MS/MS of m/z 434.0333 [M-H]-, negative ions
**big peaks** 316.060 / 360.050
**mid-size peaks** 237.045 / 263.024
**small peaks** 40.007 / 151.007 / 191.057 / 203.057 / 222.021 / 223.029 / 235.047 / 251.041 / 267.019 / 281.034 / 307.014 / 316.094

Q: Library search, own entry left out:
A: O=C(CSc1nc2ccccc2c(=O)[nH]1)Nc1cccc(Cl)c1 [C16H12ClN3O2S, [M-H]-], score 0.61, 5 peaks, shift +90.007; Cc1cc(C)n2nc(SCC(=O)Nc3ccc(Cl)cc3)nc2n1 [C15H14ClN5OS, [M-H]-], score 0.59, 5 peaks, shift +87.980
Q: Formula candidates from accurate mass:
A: C17H14ClN5O5S (+0.4 ppm), C9H15ClF5N5O5S (+0.7 ppm), C11H15ClN9O4PS (+2.7 ppm), C18H6F5N5O3 (+3.4 ppm); 160 CHNOPSFCl formulas within 5 ppm
Q: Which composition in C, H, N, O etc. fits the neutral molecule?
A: C17H14ClN5O5S
Q: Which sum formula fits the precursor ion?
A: C17H13ClN5O5S-
Q: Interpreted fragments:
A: 281.034 C10H9N4O4S-; 263.024 C10H7N4O3S-; 237.045 C9H9N4O2S-; 223.029 C8H7N4O2S-; 203.057 C9H7N4O2-; 191.057 C8H7N4O2-
Q: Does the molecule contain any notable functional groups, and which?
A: carboxylic acid; amide; thioether; benzene ring; pyrimidine; aryl chloride
Q: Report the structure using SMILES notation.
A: O=C(O)CCc1nc2c(=O)[nH]c(SCC(=O)Nc3cccc(Cl)c3)nc2[nH]c1=O
Q: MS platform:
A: Orbitrap ID-X
Q: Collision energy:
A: 30% (normalized)
